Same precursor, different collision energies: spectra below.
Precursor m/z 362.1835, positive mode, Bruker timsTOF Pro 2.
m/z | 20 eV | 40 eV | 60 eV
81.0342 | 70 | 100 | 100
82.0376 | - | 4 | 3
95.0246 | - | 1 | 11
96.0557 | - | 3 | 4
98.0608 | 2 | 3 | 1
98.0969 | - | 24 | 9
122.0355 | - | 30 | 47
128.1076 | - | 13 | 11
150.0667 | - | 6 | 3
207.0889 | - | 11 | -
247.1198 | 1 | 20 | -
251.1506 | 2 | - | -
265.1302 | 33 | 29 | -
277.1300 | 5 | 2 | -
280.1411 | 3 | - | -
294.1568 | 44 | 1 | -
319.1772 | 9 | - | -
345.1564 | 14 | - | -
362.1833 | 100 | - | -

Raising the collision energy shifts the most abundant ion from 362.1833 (C17H24N5O4+) to 81.0342 (C5H5O+).
{"adduct": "[M+H]+", "fragments": "345.1564 C17H21N4O4+, 294.1568 C13H20N5O3+, 265.1302 C12H17N4O3+, 247.1198 C12H15N4O2+, 207.0889 C9H11N4O2+, 128.1076 C7H14NO+, 122.0355 C5H4N3O+, 98.0969 C6H12N+", "formula": "C17H23N5O4", "smiles": "CC1CN(C(=O)Cn2cc(NC(=O)NCc3ccco3)cn2)CC(C)O1"}
